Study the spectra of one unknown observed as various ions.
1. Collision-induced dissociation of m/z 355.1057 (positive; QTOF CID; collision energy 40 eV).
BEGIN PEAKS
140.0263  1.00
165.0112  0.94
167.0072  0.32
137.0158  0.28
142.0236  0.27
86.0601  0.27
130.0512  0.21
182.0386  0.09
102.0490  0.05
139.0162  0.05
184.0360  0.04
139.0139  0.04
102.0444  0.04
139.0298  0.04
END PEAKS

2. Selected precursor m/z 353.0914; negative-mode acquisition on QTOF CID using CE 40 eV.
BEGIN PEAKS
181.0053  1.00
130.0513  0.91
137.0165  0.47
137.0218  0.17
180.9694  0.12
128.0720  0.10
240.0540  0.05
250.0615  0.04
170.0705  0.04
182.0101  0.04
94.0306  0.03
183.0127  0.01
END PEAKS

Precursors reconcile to 354.0984 from 355.1057 as [M+H]+; 354.0987 from 353.0914 as [M-H]-.
{"formula": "C16H19ClN2O5", "fragments": "from the [M+H]+ precursor, 165.0112 C9H6ClO+; 140.0263 C7H7ClN+; 137.0158 C8H6Cl+; 130.0512 C5H8NO3+; 86.0601 C4H8NO+", "smiles": "CC(=O)NC(CC(=O)N1CCOCC1C(=O)O)c1ccc(Cl)cc1"}
